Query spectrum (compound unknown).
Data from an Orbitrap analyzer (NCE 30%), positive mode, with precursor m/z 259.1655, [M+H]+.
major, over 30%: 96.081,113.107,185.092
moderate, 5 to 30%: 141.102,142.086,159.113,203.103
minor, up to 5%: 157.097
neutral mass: 258.1580
precursor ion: C12H23N2O4+
fragments: 203.103 C8H15N2O4+, 185.092 C8H13N2O3+, 142.086 C7H12NO2+, 113.107 C6H13N2+, 96.081 C6H10N+
neutral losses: C4H8 (butene) to 203.103
formula: C12H22N2O4
rdbe: 3
groups: carboxylic acid; primary amine; carbamate; piperidine
smiles: CC(C)(C)OC(=O)N1CCC(C(N)C(=O)O)CC1
